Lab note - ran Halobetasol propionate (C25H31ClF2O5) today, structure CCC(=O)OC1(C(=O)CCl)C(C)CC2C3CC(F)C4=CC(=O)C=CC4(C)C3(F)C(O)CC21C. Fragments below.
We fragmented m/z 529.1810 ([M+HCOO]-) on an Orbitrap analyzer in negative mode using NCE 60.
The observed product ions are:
m/z,Intensity
44.998,100.0
73.029,5.1
147.081,2.6
173.096,2.7
185.060,2.1
189.091,3.7
220.089,3.5
279.138,2.5
